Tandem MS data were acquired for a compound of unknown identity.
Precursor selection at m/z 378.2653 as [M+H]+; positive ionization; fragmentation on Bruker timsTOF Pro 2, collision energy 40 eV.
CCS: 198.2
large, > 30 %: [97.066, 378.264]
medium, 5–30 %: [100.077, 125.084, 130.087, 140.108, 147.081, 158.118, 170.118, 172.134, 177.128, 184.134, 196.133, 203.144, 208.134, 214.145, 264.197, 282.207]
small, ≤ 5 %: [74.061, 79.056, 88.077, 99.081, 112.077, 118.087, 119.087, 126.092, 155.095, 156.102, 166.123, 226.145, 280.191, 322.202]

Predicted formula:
C22H35NO4
Detected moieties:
alcohol; tertiary amine; benzene ring; morpholine
Propose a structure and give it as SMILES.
Cc1cc(C(C)(C)C)ccc1OCC(O)CN1CCOC2(CCOCC2)C1
Annotated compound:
1-(4-tert-butyl-2-methylphenoxy)-3-{1,9-dioxa-4-azaspiro[5.5]undecan-4-yl}propan-2-ol
